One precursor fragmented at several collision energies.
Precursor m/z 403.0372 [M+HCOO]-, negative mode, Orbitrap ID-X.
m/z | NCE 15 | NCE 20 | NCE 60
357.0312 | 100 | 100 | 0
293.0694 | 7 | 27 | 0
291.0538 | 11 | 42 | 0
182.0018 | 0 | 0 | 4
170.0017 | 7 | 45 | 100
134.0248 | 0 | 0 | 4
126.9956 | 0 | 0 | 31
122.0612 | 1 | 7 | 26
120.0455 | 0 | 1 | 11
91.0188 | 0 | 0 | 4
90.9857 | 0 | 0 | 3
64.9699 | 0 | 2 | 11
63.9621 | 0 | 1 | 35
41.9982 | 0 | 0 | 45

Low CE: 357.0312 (C14H14ClN2O5S-) most intense. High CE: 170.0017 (C7H5ClNO2-) most intense.
{"formula": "C14H15ClN2O5S", "smiles": "C1N(C(=O)c2ccc(Cl)c(O)c2)CC12C(C(N)=O)CCS2(=O)=O"}
